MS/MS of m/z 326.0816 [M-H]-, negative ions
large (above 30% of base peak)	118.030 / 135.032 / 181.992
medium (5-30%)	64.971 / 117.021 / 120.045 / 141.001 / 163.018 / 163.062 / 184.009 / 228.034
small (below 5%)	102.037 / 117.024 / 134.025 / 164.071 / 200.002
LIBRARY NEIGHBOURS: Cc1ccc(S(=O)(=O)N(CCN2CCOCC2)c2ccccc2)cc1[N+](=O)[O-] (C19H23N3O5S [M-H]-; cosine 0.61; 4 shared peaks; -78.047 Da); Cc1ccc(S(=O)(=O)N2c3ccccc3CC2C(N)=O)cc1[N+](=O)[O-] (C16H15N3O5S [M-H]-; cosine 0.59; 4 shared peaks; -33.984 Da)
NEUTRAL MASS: 327.0889
CANDIDATE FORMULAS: C13H17N3O5S (0.0 ppm), C15H18ClNO5 (+4.7 ppm), C16H19ClFNOS (+8.8 ppm), C9H18F4NO5P (+9.2 ppm); 68 CHNOPSFCl formulas within 10 ppm
FORMULA: C13H17N3O5S
SMILES: CCONC(=O)c1cccc(S(=O)(=O)N2CCNC(=O)C2)c1
INSTRUMENT: Bruker timsTOF Pro 2
COLLISION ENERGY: 40 eV
CCS: 175.9
